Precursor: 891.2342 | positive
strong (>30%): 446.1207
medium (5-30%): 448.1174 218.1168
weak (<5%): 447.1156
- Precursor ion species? [2M+H]+
- Molecular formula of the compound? C21H23N3O4S2
- Precursor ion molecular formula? C42H47N6O8S4+
- Major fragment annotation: 218.1168 C13H16NO2+
- Candidate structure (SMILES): Cc1cccc(C(=O)NC(C(=O)Nc2nc3ccc(S(C)(=O)=O)cc3s2)C(C)C)c1
- Instrument: Bruker timsTOF Pro 2
- Which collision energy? 20 eV
